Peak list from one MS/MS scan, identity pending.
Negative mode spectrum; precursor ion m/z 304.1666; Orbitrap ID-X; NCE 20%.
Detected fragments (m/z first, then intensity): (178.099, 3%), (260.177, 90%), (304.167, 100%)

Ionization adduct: [M-H]-
Neutral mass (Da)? 305.1739
Precursor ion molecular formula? C16H22N3O3-
Can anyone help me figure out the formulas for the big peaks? 260.177 C15H22N3O-
NEUTRAL_LOSSES: CO2 (carbon dioxide) to 260.177
State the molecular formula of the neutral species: C16H23N3O3
Moieties: carboxylic acid, amide, piperidine, pyrazole
Structure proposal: CCn1cc(C(=O)N2CCCCC2CC(=O)O)c(C2CC2)n1
